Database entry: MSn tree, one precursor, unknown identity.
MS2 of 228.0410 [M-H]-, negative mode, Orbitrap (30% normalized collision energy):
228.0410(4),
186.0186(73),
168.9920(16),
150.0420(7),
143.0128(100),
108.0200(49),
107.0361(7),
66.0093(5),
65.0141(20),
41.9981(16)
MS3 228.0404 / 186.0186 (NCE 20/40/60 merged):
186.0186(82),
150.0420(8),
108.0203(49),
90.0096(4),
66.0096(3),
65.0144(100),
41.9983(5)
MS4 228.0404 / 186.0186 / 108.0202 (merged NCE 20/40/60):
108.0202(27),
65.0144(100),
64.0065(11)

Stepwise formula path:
C6H7ClN7O-, minus CH2N2 gives C5H5ClN5O-
Question: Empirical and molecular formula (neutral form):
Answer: C6H8ClN7O
Question: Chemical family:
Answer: Diazines / Pyrazines
Question: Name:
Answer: Amiloride
Question: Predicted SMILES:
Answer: NC(N)=NC(=O)c1nc(Cl)c(N)nc1N
